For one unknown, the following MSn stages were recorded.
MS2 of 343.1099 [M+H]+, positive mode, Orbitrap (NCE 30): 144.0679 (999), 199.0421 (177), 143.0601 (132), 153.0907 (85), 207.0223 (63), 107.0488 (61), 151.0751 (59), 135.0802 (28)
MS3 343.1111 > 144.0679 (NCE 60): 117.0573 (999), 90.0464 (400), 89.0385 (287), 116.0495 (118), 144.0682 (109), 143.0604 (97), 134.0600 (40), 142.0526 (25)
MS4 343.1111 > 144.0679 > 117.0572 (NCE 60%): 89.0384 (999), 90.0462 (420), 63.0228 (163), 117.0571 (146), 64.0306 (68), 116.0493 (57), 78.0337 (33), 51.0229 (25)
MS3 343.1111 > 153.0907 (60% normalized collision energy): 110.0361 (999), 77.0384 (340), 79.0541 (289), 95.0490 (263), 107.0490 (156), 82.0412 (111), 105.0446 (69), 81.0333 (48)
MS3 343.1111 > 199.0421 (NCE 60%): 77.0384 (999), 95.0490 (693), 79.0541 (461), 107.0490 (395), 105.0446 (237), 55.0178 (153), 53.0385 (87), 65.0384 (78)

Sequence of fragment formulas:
C18H19N2O3S+ -(C9H11O3S)-> C9H8N2+ -(CHN)-> C8H7N+
C18H19N2O3S+ -(C9H8N2)-> C9H11O3S+
- Which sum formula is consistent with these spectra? C18H18N2O3S
- Which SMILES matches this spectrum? CCOc1cc(C)ccc1S(=O)(=O)Nc1cccc2cccnc12
